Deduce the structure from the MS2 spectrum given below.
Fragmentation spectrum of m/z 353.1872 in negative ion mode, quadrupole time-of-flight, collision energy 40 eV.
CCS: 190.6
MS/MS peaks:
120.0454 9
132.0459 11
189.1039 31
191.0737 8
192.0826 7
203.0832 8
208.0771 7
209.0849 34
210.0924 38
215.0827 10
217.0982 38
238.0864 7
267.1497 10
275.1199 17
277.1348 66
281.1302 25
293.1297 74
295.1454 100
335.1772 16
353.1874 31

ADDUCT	[M-H]-
FORMULA	C21H26N2O3
SMILES	CCN(CC(C)(C)O)C(=O)c1ccc(C)c(NC(=O)c2ccccc2)c1
